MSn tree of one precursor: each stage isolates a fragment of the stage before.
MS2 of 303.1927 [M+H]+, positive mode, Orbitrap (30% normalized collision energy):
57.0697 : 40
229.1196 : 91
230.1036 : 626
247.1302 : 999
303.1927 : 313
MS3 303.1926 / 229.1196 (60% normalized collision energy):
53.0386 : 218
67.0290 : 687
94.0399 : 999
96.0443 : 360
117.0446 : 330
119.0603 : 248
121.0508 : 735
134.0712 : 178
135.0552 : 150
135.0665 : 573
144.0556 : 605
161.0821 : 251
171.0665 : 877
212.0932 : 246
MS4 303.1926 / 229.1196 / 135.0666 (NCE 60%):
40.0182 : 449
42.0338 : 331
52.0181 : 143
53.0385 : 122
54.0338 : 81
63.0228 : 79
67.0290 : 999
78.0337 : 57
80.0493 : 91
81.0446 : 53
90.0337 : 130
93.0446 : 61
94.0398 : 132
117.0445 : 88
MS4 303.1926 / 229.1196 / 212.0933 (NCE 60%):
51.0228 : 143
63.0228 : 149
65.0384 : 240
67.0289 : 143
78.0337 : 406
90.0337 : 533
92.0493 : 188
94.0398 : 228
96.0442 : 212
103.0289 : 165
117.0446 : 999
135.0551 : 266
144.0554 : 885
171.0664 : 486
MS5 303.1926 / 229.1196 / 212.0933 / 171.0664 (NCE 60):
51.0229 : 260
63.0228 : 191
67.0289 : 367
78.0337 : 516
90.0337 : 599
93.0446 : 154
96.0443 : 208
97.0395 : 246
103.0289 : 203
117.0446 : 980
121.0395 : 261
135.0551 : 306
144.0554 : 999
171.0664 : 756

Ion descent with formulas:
C15H23N6O+, minus C4H10O gives C11H13N6+, minus C5H6N2 gives C6H7N4+
C15H23N6O+, minus C4H10O gives C11H13N6+, minus H3N gives C11H10N5+, minus C2H3N gives C9H7N4+
Composition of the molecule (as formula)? C15H22N6O
Title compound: N-tert-butyl-1-{3-methyl-[1,2,4]triazolo[4,3-a]pyrazin-8-yl}pyrrolidine-3-carboxamide
Suggested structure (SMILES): Cc1nnc2c(N3CCC(C(=O)NC(C)(C)C)C3)nccn12
